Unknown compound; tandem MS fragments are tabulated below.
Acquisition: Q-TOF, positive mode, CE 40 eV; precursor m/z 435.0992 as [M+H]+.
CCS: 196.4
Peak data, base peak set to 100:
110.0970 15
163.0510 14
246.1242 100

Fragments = 246.1242 C13H16N3O2+; 163.0510 C8H7N2O2+; 110.0970 C7H12N+
Formula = C20H20Cl2N4O3
Rdbe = 12
Smiles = O=C(Nc1ccc(Cl)c(Cl)c1)C1CCCCN1CCn1c(=O)oc2cccnc21
